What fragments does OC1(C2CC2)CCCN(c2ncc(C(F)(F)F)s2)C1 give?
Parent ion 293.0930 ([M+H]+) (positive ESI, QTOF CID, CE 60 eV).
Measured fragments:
(77.039,0.81),
(79.054,0.35),
(80.049,0.22),
(91.055,0.29),
(94.065,0.14),
(106.977,0.14),
(125.975,0.21),
(126.983,0.81),
(133.987,0.21),
(151.977,0.14),
(153.993,1.00),
(178.989,0.32),
(181.004,0.68),
(192.008,0.15),
(193.004,0.15),
(205.004,0.35),
(218.017,0.20),
(219.020,0.25),
(231.019,0.22),
(233.035,0.29)
CCS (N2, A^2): 158.7
